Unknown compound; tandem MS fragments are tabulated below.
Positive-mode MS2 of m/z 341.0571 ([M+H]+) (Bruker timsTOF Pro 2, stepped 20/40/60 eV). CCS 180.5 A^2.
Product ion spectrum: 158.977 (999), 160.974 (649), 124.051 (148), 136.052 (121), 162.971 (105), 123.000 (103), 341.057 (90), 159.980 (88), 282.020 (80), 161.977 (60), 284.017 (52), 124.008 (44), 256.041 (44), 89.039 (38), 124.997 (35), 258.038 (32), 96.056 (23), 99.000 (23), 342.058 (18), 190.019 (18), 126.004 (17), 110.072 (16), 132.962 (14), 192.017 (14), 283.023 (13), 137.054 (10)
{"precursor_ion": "C14H15Cl2N4O2+", "fragments": "158.977 C7H5Cl2+; 124.051 C5H6N3O+; 123.000 C7H4Cl+; 89.039 C7H5+", "formula": "C14H14Cl2N4O2", "rdbe": "9", "name": "N'-[(2,4-dichlorophenyl)methyl]-N'-methyl-N-(1-methyl-1H-pyrazol-3-yl)ethanediamide", "smiles": "CN(Cc1ccc(Cl)cc1Cl)C(=O)C(=O)Nc1ccn(C)n1"}
